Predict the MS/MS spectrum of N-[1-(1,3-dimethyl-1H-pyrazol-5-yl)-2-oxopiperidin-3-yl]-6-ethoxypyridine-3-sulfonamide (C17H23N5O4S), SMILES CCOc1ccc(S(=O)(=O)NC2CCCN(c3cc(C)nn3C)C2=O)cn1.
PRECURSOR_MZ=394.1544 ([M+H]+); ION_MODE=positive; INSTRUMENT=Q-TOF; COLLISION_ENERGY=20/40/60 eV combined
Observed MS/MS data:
1) 77.039 0.103
2) 107.037 0.063
3) 112.088 0.072 <C5H10N3+>
4) 113.072 0.061 <C5H9N2O+>
5) 122.064 0.124
6) 124.088 0.444 <C6H10N3+>
7) 137.095 0.074
8) 141.996 0.071 <C5H4NO2S+>
9) 164.119 0.234 <C9H14N3+>
10) 175.018 0.057
11) 179.130 0.066 <C9H15N4+>
12) 186.023 0.075 <C7H8NO3S+>
13) 209.140 0.082 <C10H17N4O+>
14) 271.086 0.069 <C10H15N4O3S+>
15) 349.132 0.082 <C16H21N4O3S+>
16) 394.156 1.000 <C17H24N5O4S+>
Ion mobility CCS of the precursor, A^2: 197.4
